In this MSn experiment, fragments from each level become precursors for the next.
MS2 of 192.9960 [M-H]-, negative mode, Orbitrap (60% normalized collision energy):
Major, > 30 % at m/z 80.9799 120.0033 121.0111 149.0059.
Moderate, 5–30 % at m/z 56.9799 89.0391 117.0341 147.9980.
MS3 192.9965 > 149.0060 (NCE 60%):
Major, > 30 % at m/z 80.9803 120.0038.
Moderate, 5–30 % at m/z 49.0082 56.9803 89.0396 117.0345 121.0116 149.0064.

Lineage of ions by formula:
C9H5O3S- -(CO2)-> C8H5OS-
Question: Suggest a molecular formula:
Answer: C9H6O3S
Question: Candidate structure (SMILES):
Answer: O=C(O)c1cc(O)c2sccc2c1
